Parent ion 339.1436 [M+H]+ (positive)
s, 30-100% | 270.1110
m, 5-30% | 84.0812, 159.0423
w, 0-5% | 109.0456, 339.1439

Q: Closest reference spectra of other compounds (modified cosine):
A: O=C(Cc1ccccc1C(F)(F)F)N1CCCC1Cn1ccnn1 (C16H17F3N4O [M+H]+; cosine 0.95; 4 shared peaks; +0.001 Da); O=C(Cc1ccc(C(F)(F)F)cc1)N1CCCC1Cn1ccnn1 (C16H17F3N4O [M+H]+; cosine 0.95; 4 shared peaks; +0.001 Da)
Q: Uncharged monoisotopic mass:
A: 338.1354
Q: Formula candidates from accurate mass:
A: C16H17F3N4O (+2.6 ppm), C10H19F5N4O3 (-4.2 ppm), C13H26N2O4S2 (+8.6 ppm), C10H22ClF3N4O3 (+9.1 ppm); 56 CHNOPSFCl formulas within 10 ppm
Q: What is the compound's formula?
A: C16H17F3N4O
Q: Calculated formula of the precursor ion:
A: C16H18F3N4O+
Q: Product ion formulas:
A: 270.1110 C14H15F3NO+; 159.0423 C8H6F3+; 84.0812 C5H10N+
Q: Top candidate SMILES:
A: O=C(Cc1cccc(C(F)(F)F)c1)N1CCCC1Cn1ccnn1
Q: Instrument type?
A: Bruker timsTOF Pro 2
Q: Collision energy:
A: stepped 20/40/60 eV
Q: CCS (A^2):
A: 166.7
